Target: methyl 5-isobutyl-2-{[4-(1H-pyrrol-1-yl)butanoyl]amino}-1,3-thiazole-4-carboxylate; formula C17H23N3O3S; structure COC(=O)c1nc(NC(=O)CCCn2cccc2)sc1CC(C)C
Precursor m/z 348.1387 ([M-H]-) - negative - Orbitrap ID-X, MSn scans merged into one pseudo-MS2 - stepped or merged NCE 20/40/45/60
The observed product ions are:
strong (>30%): 66.0346 [C4H4N-] 176.0829 198.0465 [C8H10N2O2S-] 213.0699 [C9H13N2O2S-] 348.1384 [C17H22N3O3S-]
medium (5-30%): 41.9983 [CNO-] 83.9913 109.0407 126.0382 127.0461 153.0488 [C7H9N2S-] 155.0409 [C7H9NOS-] 186.0592 [C8H12NO2S-]
weak (<5%): 57.9752 141.9842 165.0668
